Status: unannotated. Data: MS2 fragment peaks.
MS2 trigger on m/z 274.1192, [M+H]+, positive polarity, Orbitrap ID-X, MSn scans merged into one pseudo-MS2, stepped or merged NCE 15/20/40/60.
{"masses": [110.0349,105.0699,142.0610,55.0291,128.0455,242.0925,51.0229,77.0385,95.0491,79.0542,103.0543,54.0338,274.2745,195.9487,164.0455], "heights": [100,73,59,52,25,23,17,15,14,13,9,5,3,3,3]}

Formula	C14H15N3O3
Smiles	COC(=O)c1[nH]ncc1NC(=O)C(C)c1ccccc1
Name	methyl 4-[(2S)-2-phenylpropanamido]-1H-pyrazole-3-carboxylate
